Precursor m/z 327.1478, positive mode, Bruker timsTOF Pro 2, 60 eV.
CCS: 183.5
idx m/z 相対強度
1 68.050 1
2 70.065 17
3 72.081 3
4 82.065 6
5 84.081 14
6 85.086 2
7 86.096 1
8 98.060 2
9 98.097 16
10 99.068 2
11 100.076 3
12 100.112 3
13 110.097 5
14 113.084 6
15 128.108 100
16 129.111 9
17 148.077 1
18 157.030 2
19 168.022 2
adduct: [M+H]+
formula: C16H23ClN2O3
smiles: c1(Cl)cc(OC)c(NC(=O)C(C)N2CCOC(C)C2)cc1C
